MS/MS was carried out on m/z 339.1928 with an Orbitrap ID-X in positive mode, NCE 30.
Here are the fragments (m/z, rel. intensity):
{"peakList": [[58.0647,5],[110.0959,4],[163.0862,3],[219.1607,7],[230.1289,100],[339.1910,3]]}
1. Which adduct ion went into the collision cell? [M+H]+
2. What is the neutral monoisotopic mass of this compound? 338.1855
3. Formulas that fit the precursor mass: C18H22N6O (0.0 ppm), C17H32ClFOS (+2.6 ppm), C17H35ClS2 (-4.0 ppm); 20 CHNOPSFCl formulas within 5 ppm
4. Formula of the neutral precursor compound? C18H22N6O
5. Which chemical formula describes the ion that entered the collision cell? C18H23N6O+
6. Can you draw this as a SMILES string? C1CCn2c1nnc2CN1CCCC(COc2cc(C#N)ccn2)C1
